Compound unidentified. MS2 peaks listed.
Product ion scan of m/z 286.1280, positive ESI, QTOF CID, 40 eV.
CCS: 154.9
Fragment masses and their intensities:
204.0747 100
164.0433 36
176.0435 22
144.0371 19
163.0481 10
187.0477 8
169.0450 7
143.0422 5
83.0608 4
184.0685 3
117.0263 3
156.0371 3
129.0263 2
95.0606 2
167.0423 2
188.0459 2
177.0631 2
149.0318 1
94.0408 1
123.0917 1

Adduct [M+H]+ -> M = 286.1280 - 1.0073 = 285.1207 Da
At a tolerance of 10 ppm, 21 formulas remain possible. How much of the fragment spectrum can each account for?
C7H20FN7S2 +0.6 ppm, 64%
C9H15F4N5O -1.9 ppm, 25%
C12H14F3N5 +2.1 ppm, 94%
C9H18F3N5S -9.7 ppm, 24%
Formula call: C12H14F3N5 | +2.1 ppm | RDBE 7
The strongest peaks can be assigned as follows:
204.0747 C8H9F3N3+, loss of C4H6N2
187.0477 C8H6F3N2+, loss of C4H9N3
176.0435 C6H5F3N3+, loss of C6H10N2
164.0433 C5H5F3N3+, loss of C7H10N2
144.0371 C5H4F2N3+, loss of C7H11FN2
83.0608 C4H7N2+, loss of C8H8F3N3
Product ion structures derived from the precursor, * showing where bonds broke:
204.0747 *CC(C)Nc1nccc(C(F)(F)F)n1
176.0435 *C(*)Nc1nccc(C(F)(F)F)n1
164.0433 *Nc1nccc(C(F)(F)F)n1
83.0608 *n1cc(C)cn1
The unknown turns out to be N-[1-(4-methyl-1H-pyrazol-1-yl)propan-2-yl]-4-(trifluoromethyl)pyrimidin-2-amine; its formula is C12H14F3N5 and its SMILES is Cc1cnn(CC(C)Nc2nccc(C(F)(F)F)n2)c1.
